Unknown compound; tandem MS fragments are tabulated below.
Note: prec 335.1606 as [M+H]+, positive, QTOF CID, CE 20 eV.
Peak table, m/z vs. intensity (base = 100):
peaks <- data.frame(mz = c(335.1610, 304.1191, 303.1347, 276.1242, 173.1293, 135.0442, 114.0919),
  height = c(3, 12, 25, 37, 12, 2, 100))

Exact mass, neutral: 334.1529. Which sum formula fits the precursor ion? C17H23N2O5+. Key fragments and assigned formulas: 304.1191 C16H18NO5+; 303.1347 C16H19N2O4+; 276.1242 C15H18NO4+; 173.1293 C8H17N2O2+; 114.0919 C6H12NO+. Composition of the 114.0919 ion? C6H12NO+. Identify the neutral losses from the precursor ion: CH5N (methylamine) to 304.1191, CH4O (methanol) to 303.1347. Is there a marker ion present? 135.0442 = methylenedioxybenzyl or methoxybenzoyl. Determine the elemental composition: C17H22N2O5. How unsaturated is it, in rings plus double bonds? 8. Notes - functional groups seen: amide, methoxy, benzene ring, pyrrolidine. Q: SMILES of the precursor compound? c1c(CC(=O)N2CCCC2(COC)C(=O)NC)ccc2c1OCO2.
